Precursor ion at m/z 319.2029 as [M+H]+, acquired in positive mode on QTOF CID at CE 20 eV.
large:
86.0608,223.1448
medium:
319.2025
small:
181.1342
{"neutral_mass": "318.1943", "formula": "C18H26N2O3", "precursor_ion": "C18H27N2O3+", "fragments": "223.1448 C12H19N2O2+; 181.1342 C10H17N2O+; 86.0608 C4H8NO+", "groups": "urea, morpholine, furan", "smiles": "CCc1ccc(C2COCCN2C(=O)NCCC2=CCCC2)o1"}
